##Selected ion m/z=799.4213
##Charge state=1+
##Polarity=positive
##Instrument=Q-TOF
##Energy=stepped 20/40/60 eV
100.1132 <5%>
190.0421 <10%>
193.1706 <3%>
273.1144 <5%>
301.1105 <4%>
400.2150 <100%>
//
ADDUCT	[2M+H]+
NEUTRAL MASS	399.2071
PRECURSOR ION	C42H53F2N10O4+
FORMULA	C21H26FN5O2
RDBE	11
GROUPS	amide; benzene ring; piperidine; aryl fluoride
SMILES	CC1CCCN(C(=O)C2CCN(C(=O)c3ccc(-n4cncn4)c(F)c3)CC2)C1
